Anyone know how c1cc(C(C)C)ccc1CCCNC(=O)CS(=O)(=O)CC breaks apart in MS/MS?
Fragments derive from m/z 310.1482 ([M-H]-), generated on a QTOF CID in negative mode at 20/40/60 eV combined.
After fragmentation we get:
63.963: 0.20 (O2S-)
78.987: 1.00 (CH3O2S-)
107.018: 0.64 (C3H7O2S-)
218.156: 0.25 (C14H20NO-)
282.116: 0.07 (C14H20NO3S-)
310.149: 0.99 (C16H24NO3S-)
CCS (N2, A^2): 186.3
